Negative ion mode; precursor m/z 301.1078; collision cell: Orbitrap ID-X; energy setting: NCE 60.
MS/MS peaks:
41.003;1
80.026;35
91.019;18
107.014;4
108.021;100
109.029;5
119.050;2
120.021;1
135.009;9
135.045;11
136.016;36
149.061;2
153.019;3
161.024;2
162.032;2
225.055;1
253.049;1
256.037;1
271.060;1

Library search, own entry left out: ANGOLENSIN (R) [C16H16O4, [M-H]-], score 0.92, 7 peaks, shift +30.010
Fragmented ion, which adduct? [M-H]-
State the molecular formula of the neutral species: C17H18O5
Class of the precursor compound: Alpha-methyldeoxybenzoin flavonoids
Key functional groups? ketone; phenol; methoxy; benzene ring
Identify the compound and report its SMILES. COc1cc(OC)cc(C(C)C(=O)c2ccc(O)cc2O)c1
